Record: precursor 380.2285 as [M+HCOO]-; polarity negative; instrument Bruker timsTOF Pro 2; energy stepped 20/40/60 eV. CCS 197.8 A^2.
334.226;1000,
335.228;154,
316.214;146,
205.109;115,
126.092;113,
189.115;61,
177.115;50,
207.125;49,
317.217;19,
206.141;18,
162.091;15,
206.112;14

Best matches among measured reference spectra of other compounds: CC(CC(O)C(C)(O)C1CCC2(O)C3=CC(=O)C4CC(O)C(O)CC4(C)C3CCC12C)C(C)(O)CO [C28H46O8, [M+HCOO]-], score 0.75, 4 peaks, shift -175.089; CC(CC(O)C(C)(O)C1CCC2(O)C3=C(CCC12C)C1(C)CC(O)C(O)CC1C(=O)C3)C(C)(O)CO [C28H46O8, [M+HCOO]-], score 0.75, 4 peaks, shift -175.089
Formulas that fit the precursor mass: C16H33NO6 (-1.5 ppm), C15H28F3N5 (+1.8 ppm), C17H29N5O2 (-5.5 ppm); 10 CHNOPSFCl formulas within 10 ppm
Write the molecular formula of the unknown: C17H29N5O2
Which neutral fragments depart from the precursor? CH2O2 (formic acid from the adduct) to 334.226
Assigned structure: CN(C)c1nnc(C2CC(O)C(CNC(=O)C3CC(C)(C)C3)C2)[nH]1
